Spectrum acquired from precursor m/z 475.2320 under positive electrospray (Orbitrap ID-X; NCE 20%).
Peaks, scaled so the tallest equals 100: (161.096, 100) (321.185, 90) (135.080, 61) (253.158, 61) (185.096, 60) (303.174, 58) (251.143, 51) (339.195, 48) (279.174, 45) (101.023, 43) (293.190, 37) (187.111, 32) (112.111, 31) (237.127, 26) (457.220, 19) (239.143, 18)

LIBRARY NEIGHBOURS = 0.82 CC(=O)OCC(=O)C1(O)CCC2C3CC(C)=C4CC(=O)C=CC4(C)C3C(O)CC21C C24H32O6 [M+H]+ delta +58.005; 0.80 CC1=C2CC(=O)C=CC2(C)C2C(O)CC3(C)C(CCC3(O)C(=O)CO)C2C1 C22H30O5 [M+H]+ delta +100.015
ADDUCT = [M+H]+
CANDIDATE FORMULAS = C26H34O8 (-1.4 ppm), C19H40ClN2O7P (-3.0 ppm), C27H38O3S2 (-3.2 ppm), C14H31F5N6O6 (+4.6 ppm); 97 CHNOPSFCl formulas within 5 ppm
FORMULA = C26H34O8
CLASS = Steroids and steroid derivatives / Pregnane steroids
NAME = Methylprednisolone hemisuccinate
SMILES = CC1CC2C(C(O)CC3(C)C2CCC3(O)C(=O)COC(=O)CCC(=O)O)C2(C)C=CC(=O)C=C12
